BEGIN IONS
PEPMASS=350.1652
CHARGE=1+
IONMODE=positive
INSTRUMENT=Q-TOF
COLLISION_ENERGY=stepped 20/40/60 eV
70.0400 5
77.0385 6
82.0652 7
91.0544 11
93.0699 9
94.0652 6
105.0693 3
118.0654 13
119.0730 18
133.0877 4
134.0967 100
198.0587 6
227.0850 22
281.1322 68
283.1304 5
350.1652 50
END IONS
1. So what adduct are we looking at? [M+H]+
2. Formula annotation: C16H23N5O2S
3. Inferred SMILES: Cc1ccc(S(=O)(=O)N2CCC(n3cncn3)CC2)cc1N(C)C
